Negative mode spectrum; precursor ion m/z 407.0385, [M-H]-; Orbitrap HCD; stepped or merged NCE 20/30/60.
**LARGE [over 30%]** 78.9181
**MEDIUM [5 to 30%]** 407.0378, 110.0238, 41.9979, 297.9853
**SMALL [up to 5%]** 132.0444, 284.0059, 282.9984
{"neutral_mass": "408.0473", "formula": "C21H17BrN2O2", "fragments": "110.0238 C5H4NO2-; 78.9181 Br-; 41.9979 CNO-", "smiles": "O=C(NCC(c1ccc(Br)cc1)c1c[nH]c2ccccc12)c1ccco1", "name": "N-[2-(4-bromophenyl)-2-(1H-indol-3-yl)ethyl]furan-2-carboxamide"}
